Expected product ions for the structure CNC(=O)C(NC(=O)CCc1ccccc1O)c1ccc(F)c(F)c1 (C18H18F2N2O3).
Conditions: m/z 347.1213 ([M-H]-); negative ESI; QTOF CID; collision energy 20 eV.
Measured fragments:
142.0468 , 0.05
147.0450 , 0.08
178.0869 , 0.04
199.0689 , 0.24
272.0901 , 0.20
290.1006 , 0.71
329.1110 , 0.06
347.1221 , 1.00
